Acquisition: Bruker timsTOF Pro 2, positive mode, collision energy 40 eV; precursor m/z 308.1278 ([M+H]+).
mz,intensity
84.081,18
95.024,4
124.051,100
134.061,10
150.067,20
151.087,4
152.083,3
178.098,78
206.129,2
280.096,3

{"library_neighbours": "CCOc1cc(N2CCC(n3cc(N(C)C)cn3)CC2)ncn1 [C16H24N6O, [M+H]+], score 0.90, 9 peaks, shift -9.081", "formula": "C14H18ClN5O", "fragments": "178.098 C9H12N3O+; 151.087 C8H11N2O+; 150.067 C7H8N3O+; 124.051 C5H6N3O+; 95.024 C4H3N2O+; 84.081 C5H10N+", "rdbe": "8", "smiles": "CCOc1cc(N2CCC(n3cc(Cl)cn3)CC2)ncn1"}
